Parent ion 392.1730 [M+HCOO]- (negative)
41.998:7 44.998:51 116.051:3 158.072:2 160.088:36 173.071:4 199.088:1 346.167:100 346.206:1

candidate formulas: C20H21N5O (+0.5 ppm), C9H26FN7O4S (-0.9 ppm), C9H24ClF2N9O (-3.6 ppm); 20 CHNOPSFCl formulas within 5 ppm
formula: C20H21N5O
neutral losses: CH2O2 (formic acid from the adduct) to 346.167
smiles: C(CCNC(=O)Cn1ccc2ccccc21)c1cnc2cc(C)nn2c1
instrument: Orbitrap ID-X
collision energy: merged NCE 15/20/60
